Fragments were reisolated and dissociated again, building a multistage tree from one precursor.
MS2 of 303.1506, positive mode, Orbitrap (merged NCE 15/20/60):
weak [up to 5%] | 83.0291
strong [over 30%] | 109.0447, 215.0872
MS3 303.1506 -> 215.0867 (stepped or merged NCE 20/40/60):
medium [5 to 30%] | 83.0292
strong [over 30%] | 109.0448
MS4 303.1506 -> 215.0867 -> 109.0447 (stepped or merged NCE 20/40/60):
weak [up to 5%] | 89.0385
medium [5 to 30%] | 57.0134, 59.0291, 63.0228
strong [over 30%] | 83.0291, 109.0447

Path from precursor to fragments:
C17H20FN2O2+ -(C3H8N2O)-> C14H12FO+ -(C7H6O)-> C7H6F+
{"adduct": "[M+H]+", "formula": "C17H19FN2O2", "class": "Organic acids and derivatives > Carboxylic acids and derivatives > Amino acids, peptides, and analogues", "smiles": "NC(=O)C(C)NCc1ccc(OCc2cccc(F)c2)cc1", "name": "Safinamide"}
